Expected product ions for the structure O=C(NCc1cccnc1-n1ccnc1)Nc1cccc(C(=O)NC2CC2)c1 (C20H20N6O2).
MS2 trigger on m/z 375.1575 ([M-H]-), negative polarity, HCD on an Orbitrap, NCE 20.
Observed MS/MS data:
big peaks (> 30 %): 175.0870, 199.0618
mid-size peaks (5–30 %): 67.0296, 41.9981, 144.0562
small peaks (≤ 5 %): 307.0998, 173.0827
